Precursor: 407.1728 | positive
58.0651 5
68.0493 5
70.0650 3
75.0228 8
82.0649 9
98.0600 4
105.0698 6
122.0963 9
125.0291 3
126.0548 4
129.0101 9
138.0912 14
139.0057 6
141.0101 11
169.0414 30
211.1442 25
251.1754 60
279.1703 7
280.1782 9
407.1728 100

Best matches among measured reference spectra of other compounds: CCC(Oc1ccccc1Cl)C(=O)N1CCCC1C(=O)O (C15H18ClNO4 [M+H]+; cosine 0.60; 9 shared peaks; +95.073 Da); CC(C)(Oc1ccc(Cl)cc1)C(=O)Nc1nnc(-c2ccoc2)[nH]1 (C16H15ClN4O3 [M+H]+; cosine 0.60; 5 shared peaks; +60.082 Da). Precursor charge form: [M+H]+. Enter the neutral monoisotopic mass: 406.1659. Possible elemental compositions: C12H23FN10O3S (-1.0 ppm), C21H27ClN2O4 (-1.0 ppm), C15H28ClN6O3P (+1.5 ppm), C12H20F6N8O (-2.2 ppm), C17H28F2N4OS2 (-4.3 ppm); 70 CHNOPSFCl formulas within 5 ppm. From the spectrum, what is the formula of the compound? C21H27ClN2O4. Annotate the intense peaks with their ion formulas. 280.1782 C15H24N2O3+, 251.1754 C14H23N2O2+, 211.1442 C11H19N2O2+, 169.0414 C9H10ClO+, 138.0912 C8H12NO+, 129.0101 C6H6ClO+, 122.0963 C8H12N+, 82.0649 C5H8N+. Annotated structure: c1cc(Cl)ccc1OC(C)(C)C(=O)N1C2CCC1CC1(C2)CN(C)C(=O)CO1. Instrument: Orbitrap ID-X, MSn scans merged into one pseudo-MS2. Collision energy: merged NCE 20/30/40/45/60.
